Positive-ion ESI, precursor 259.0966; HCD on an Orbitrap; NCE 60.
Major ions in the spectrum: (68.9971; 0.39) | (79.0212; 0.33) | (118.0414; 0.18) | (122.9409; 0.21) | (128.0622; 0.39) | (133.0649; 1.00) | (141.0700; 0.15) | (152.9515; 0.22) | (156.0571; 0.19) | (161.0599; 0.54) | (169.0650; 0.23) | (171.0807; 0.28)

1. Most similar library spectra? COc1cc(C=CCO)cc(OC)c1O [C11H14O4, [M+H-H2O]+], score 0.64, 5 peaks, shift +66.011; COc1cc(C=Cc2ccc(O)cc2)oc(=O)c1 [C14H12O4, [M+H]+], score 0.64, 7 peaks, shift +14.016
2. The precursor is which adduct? [M+H]+
3. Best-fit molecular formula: C15H14O4
4. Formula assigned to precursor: C15H15O4+
5. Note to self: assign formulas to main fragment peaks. 171.0807 C12H11O+; 169.0650 C12H9O+; 133.0649 C9H9O+
6. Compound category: Kavalactones
7. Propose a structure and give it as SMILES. COc1ccc(C=Cc2cc(OC)cc(=O)o2)cc1
8. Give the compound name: Yangonin
9. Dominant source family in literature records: Piperaceae
